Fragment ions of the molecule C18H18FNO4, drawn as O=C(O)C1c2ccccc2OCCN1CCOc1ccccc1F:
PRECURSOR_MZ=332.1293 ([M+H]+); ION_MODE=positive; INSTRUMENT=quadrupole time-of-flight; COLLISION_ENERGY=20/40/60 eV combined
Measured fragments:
strong (>30%): 286.1246 332.1297 182.0980
medium (5-30%): 119.0489 147.0684 118.0419 91.0547 139.0558 174.0915 133.0653
weak (<5%): 70.0658 175.0992 109.0452 180.0821 131.0495 105.0705 160.0765 146.0604 146.0970
